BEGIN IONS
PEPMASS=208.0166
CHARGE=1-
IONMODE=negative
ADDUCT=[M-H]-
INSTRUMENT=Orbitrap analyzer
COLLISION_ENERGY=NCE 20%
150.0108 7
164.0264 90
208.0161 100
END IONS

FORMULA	C10H8ClNO2
SMILES	OC(=O)Cn1ccc2ccc(Cl)cc21
NAME	(6-chloro-1H-indol-1-yl)acetic acid
